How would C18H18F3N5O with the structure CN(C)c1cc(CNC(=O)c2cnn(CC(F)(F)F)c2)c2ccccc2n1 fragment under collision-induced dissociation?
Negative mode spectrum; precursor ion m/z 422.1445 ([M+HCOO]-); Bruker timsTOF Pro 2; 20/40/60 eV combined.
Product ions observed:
strong (>30%): 376.139 [C18H17F3N5O-]
medium (5-30%): 109.021 [C5H2FN2-] 129.027 [C5H3F2N2-] 149.034 [C5H4F3N2-] 171.093 [C11H11N2-] 336.127 [C18H15FN5O-]
weak (<5%): 89.015 226.098 [C13H12N3O-]
CCS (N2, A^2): 197.7
